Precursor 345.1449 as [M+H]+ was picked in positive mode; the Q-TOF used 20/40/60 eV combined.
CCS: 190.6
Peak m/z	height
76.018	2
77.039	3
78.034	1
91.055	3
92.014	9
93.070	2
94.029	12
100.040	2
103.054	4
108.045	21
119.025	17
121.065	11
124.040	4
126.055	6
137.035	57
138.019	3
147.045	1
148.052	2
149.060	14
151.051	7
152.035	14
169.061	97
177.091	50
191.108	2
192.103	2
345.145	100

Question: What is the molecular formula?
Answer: C18H20N2O5
Question: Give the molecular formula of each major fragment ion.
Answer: 177.091 C11H13O2+; 169.061 C7H9N2O3+; 152.035 C7H6NO3+; 149.060 C9H9O2+; 137.035 C6H5N2O2+; 119.025 C6H3N2O+; 108.045 C6H6NO+; 94.029 C5H4NO+
Question: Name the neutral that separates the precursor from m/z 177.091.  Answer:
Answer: C7H8N2O3
Question: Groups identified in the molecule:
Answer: amide; methoxy; benzene ring; pyridine
Question: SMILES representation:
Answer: CCOc1ccc2c(c1)C(NC(=O)c1c[nH]c(=O)cc1OC)CCO2
